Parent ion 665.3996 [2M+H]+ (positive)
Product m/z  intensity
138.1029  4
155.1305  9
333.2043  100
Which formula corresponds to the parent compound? C16H24N6O2
Which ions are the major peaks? 333.2043 C16H25N6O2+; 155.1305 C7H15N4+; 138.1029 C7H12N3+
What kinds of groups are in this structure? amide, pyrazole
What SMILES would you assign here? CC1Cc2c(C(=O)NCc3nnc(C(C)C)n3C)n[nH]c2C(C)O1
Instrument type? Bruker timsTOF Pro 2
CE: 20/40/60 eV combined
Collision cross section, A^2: 263.8
